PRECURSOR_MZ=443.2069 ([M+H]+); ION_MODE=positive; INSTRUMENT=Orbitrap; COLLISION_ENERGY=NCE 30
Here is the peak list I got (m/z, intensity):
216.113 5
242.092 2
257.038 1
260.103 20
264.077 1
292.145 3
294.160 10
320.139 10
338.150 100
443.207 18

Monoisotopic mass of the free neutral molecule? 442.2005. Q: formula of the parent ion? C26H27N4O3+. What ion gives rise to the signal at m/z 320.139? C19H18N3O2+. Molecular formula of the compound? C26H26N4O3. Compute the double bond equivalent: 16. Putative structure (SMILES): COc1cccc(NC(=O)c2cnn3c2NC2=C(C(=O)CC(C)(C)C2)C3c2ccccc2)c1.
